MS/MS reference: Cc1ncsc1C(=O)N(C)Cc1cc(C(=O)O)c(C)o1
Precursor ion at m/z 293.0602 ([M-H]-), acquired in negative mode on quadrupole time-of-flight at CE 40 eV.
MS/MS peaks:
m/z (Th)  abundance
-------------------
98.007    1.00
70.997    0.68
150.057   0.13
155.028   0.04
142.033   0.04
160.063   0.02
CCS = 176.5
